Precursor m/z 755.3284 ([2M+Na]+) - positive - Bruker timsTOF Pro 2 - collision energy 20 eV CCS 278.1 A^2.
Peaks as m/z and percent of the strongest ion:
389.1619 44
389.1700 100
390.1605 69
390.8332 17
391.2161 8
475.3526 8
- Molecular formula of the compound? C20H22N4O3
